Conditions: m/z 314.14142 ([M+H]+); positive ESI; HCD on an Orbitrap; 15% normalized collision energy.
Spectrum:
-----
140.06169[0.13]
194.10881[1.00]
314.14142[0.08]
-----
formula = C16H16FN5O
smiles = N#Cc1ccnc(OCC2CCCN(c3ncc(F)cn3)C2)c1
